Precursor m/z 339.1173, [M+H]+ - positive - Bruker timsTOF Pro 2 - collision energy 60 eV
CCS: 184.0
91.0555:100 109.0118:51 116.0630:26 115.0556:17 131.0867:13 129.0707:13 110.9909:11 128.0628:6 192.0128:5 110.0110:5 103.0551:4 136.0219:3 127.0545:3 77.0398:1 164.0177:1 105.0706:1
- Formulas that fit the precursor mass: C19H18N2O2S (+3.3 ppm), C21H16F2O2 (-5.4 ppm), C16H14N6O3 (-8.0 ppm), C13H23O8P (-9.0 ppm); 79 CHNOPSFCl formulas within 10 ppm
- Molecular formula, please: C19H18N2O2S
- Ion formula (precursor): C19H19N2O2S+
- Marker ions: 91.0555 = benzyl/tropylium
- Index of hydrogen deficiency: 12
- Functional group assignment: amide, benzene ring, thiophene
- Report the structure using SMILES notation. O=C(Cc1coc(-c2cccs2)n1)NCC1CC1c1ccccc1
